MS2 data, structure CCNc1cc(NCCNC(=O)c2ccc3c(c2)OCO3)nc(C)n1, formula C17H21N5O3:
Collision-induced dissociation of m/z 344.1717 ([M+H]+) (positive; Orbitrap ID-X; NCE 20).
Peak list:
344.1715;100 [C17H22N5O3+],326.1611;17 [C17H20N5O2+],135.0435;13 [C8H7O2+],232.0902;12,153.1128;5 [C7H13N4+],149.0231;3 [C8H5O3+],192.0648;3 [C10H10NO3+],179.1288;2 [C9H15N4+]
